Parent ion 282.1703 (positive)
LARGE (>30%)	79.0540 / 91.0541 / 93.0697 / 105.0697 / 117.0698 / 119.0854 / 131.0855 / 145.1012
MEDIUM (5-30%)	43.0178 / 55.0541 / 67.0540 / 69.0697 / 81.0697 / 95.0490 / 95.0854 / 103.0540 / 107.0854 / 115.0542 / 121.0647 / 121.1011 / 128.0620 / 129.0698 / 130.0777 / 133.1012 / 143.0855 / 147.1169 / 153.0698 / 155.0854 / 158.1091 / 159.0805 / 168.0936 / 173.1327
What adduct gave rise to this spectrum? [M+NH4]+
Candidate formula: C15H20O4
Which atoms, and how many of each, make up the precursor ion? C15H24NO4+
What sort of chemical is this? Lipids and lipid-like molecules > Prenol lipids > Terpene lactones
Metabolite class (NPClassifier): Terpenoids / Sesquiterpenoids / Secogermacrane sesquiterpenoids
Structure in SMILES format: C=C1C(=O)OCC1CC=C(C)CC1CC(C)C(=O)O1
Proper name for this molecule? (4R)-3-methylidene-4-[(E)-3-methyl-4-(4-methyl-5-oxooxolan-2-yl)but-2-enyl]oxolan-2-one
Name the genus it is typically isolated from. Anthemis
Instrument: Orbitrap ID-X
Which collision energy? NCE 60%
